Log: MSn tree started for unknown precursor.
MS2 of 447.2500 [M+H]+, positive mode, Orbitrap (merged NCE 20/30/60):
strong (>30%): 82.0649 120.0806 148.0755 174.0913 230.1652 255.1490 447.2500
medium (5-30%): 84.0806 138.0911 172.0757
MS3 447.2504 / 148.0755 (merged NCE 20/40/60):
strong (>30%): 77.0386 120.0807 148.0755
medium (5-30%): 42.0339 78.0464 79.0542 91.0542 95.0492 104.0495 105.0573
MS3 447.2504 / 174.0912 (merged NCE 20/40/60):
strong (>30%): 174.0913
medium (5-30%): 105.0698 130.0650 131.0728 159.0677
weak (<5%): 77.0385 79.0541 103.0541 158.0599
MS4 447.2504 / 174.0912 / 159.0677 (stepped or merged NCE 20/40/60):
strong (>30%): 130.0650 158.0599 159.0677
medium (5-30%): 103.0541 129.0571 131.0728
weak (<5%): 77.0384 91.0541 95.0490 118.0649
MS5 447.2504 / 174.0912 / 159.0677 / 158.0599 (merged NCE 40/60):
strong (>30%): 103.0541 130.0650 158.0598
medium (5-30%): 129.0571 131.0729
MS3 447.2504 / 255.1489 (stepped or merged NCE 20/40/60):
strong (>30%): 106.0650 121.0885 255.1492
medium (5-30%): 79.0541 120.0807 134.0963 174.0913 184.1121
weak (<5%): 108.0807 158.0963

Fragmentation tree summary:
C25H31N6O2+, minus C16H21N5O gives C9H10NO+
C25H31N6O2+, minus C14H19N5O gives C11H12NO+, minus CH3 gives C10H9NO+, minus H gives C10H8NO+
Chemical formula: C25H30N6O2
Best-matching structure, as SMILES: Cc1ccc(-n2cc(C(=O)N3CCC(NC(=O)c4cccc(N(C)C)c4)CC3)nn2)cc1C
